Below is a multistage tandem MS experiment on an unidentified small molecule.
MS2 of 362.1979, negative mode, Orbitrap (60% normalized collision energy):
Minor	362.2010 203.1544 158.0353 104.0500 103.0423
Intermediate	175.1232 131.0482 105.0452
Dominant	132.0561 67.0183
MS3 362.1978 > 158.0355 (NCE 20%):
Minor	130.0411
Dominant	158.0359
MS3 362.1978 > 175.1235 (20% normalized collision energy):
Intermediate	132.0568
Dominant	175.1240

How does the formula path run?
C21H24N5O- -(C13H20N2)-> C8H4N3O-
C21H24N5O- -(C10H9N3O)-> C11H15N2-
1. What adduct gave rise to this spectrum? [M-H]-
2. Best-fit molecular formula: C21H25N5O
3. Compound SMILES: O=C(Nc1ccc2[nH]ncc2c1)C1CCn2c(cnc2C2CCCCC2)C1
